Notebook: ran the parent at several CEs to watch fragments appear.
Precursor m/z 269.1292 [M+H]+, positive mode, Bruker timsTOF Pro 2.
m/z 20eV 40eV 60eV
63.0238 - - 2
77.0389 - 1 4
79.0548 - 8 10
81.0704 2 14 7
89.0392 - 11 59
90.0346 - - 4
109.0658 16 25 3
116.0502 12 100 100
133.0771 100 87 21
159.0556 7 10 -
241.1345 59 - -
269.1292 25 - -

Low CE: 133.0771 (C8H9N2+) most intense. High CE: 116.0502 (C8H6N+) most intense.
{"fragments": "241.1345 C15H17N2O+; 133.0771 C8H9N2+; 116.0502 C8H6N+; 109.0658 C7H9O+; 89.0392 C7H5+; 81.0704 C6H9+; 79.0548 C6H7+", "formula": "C16H16N2O2", "smiles": "N#Cc1ccccc1CN1C(=O)CC2(CCCC2)C1=O"}
